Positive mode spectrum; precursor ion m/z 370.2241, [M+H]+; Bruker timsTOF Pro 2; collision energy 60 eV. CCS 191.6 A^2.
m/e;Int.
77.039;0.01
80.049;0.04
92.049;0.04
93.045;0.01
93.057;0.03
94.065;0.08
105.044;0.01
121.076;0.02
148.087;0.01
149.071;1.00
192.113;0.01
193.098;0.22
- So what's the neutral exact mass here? 369.2165
- Calculated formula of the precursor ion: C20H28N5O2+
- Assign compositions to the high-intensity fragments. 193.098 C10H13N2O2+; 149.071 C8H9N2O+; 94.065 C6H8N+; 92.049 C6H6N+; 80.049 C5H6N+
- Formula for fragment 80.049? C5H6N+
- How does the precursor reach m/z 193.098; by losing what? C10H15N3
- Proposed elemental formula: C20H27N5O2
- double_bond_equivalents: 10
- Please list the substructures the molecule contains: amide; tertiary amine; pyridine; piperazine; pyrazole
- Suggested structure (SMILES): n1(C)nc(C(=O)N2CCN(Cc3cccnc3)CC2)c2c1C(C)OC(C)C2
